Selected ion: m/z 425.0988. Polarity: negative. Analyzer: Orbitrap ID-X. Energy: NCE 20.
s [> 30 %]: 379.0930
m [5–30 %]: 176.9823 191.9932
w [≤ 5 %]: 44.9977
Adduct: [M+HCOO]-
Neutral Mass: 380.1006
Candidate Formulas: C18H18F2N2O3S (-0.1 ppm), C12H20N4O8S (+1.1 ppm), C19H22FO3PS (-1.4 ppm), C15H16F4N2O5 (+2.8 ppm), C12H21Cl2F3N4O2 (+3.2 ppm); 81 CHNOPSFCl formulas within 5 ppm
Formula: C18H18F2N2O3S
Fragments: 379.0930 C18H17F2N2O3S-; 191.9932 C6H4F2NO2S-; 176.9823 C6H3F2O2S-
Smiles: O=C(Nc1ccccc1)C1CCN(S(=O)(=O)c2cccc(F)c2F)CC1
